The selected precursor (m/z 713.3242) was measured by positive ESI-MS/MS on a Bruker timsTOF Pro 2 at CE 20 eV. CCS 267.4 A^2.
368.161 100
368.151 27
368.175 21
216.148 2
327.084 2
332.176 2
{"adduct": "[2M+Na]+", "neutral_mass": "345.1689", "formula": "C18H23N3O4", "rdbe": "9", "smiles": "CC(Oc1cc(NC(=O)c2cc(C(C)C)nn2C)ccc1C)C(=O)O"}
